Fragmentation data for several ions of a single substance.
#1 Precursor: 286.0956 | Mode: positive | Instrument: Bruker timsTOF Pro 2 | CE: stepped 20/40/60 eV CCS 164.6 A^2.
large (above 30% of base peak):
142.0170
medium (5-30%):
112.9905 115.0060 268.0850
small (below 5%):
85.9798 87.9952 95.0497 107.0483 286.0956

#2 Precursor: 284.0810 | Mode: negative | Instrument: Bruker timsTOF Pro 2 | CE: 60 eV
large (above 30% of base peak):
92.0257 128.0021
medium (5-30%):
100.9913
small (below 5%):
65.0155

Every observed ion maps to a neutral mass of 285.0883 from 286.0956 as [M+H]+, 285.0883 from 284.0810 as [M-H]-.
1. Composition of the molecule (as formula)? C12H16ClN3O3
2. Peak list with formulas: from the [M-H]- precursor, 128.0021 C4H3ClN3-; 92.0257 C4H2N3-
3. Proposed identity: 3-[(5-chloropyrimidin-2-yl)amino]-2-(oxan-4-yl)propanoic acid
4. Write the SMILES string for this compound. C(=O)(O)C(CNc1ncc(Cl)cn1)C1CCOCC1
